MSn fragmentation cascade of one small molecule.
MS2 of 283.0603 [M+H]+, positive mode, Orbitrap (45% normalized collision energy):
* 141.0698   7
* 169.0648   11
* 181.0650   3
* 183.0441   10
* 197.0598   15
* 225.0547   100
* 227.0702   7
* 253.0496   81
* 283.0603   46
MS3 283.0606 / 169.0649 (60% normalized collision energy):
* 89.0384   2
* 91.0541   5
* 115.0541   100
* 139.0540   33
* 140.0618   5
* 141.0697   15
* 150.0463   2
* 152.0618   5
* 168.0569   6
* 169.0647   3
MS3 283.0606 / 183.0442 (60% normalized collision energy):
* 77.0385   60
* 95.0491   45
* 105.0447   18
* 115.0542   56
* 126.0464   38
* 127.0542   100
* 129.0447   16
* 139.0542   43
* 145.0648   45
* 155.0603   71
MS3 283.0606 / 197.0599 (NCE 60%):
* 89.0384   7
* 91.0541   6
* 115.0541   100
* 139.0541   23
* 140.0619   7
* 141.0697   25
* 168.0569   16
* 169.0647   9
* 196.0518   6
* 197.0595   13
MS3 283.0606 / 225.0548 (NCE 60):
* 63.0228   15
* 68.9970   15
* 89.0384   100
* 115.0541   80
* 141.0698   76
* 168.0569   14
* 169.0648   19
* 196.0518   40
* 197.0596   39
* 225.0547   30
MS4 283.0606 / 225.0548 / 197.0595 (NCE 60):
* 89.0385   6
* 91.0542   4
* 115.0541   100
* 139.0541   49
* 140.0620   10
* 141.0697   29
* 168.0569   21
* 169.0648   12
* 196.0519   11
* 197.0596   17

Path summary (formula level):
C16H11O5+, minus C2H2O2 gives C14H9O3+, minus CO gives C13H9O2+
1. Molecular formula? C16H10O5
2. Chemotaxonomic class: Phenylpropanoids and polyketides / Isoflavonoids
3. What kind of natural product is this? Shikimates and Phenylpropanoids > Isoflavonoids > Isoflavones
4. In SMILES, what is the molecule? O=c1c(-c2ccc3c(c2)OCO3)coc2cc(O)ccc12
5. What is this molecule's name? Pseudobaptigenin
